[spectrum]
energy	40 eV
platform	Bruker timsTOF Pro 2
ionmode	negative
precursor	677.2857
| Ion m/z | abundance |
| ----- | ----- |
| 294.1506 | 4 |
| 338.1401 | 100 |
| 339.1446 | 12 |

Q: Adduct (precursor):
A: [2M-H]-
Q: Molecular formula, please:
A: C20H21NO4
Q: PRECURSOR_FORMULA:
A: C40H41N2O8-
Q: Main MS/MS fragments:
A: 338.1401 C20H20NO4-, 294.1506 C19H20NO2-
Q: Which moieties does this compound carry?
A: carboxylic acid, amide, methoxy, benzene ring
Q: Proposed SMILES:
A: COc1cccc(-c2ccc(CNC(=O)C3CC(C(=O)O)C3)cc2)c1
